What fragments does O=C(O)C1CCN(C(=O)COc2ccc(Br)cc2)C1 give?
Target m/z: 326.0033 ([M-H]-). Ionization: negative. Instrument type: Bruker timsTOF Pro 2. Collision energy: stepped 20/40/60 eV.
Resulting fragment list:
large: 78.9183 [Br-] 170.9451 [C6H4BrO-] 224.0084 [C10H11BrN-] 227.9669 [C8H7BrNO2-] 326.0035 [C13H13BrNO4-]
medium: 114.0558 [C5H8NO2-] 169.9610
